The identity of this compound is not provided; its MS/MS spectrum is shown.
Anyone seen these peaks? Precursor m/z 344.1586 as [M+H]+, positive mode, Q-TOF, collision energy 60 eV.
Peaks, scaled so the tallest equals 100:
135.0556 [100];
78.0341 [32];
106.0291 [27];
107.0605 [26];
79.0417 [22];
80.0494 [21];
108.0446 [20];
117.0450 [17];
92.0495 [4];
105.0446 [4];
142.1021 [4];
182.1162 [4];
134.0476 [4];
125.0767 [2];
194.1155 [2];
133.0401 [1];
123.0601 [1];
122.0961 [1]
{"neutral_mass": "343.1508", "precursor_ion": "C16H21F3N3O2+", "fragments": "135.0556 C7H7N2O+; 106.0291 C6H4NO+; 78.0341 C5H4N+", "formula": "C16H20F3N3O2", "rdbe": "7", "groups": "amide, pyridine, piperidine, trifluoromethyl", "smiles": "c1(C(=O)NCC(=O)N2CCC(C(F)(F)F)C(C)(C)C2)cccnc1"}
